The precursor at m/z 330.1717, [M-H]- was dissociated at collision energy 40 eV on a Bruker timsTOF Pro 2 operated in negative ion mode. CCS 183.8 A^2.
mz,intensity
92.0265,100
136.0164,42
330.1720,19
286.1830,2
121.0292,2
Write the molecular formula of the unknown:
C19H25NO4
Structural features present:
ester, amide, phenol, benzene ring, pyrrolidine
Structure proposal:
C12CC(C)(C)CC(C)(C1)CN2C(=O)COC(=O)c1ccc(O)cc1
